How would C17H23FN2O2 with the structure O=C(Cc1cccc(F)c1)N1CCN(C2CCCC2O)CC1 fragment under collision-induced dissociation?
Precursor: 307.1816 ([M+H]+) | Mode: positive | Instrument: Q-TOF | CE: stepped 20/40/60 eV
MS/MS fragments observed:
83.030 2;
87.092 6;
109.045 31;
110.097 3;
128.107 3;
153.139 7;
171.150 20;
180.083 6;
206.099 9;
223.125 2;
264.140 9;
289.172 7;
307.184 100
